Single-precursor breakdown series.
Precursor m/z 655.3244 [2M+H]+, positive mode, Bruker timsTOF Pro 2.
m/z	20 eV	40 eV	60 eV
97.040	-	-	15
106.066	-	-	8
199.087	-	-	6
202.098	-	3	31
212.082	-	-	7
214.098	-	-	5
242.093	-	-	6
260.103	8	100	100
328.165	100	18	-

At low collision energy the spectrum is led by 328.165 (C18H22N3O3+); at high energy, 260.103 (C13H14N3O3+) takes over.
1. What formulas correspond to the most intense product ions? 328.165 C18H22N3O3+, 260.103 C13H14N3O3+, 202.098 C11H12N3O+, 97.040 C4H5N2O+
2. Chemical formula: C18H21N3O3
3. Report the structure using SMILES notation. Cc1cc(Oc2ncccn2)ccc1NC(=O)COC1CCCC1
